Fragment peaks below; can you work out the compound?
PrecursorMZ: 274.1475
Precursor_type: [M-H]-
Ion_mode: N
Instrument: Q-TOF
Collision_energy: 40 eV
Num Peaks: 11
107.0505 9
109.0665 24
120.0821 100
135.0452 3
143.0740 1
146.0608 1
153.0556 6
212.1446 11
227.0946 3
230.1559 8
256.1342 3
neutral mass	275.1521
precursor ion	C16H20NO3-
fragments	230.1559 C15H20NO-; 227.0946 C14H13NO2-; 212.1446 C15H18N-; 153.0556 C8H9O3-; 135.0452 C8H7O2-; 120.0821 C8H10N-; 109.0665 C7H9O-; 107.0505 C7H7O-
neutral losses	CO2 (carbon dioxide) to 230.1559
formula	C16H21NO3
rdbe	7
groups	carboxylic acid, amide, benzene ring
smiles	Cc1cccc(NC(=O)CC2(C(=O)O)CCCC2)c1C
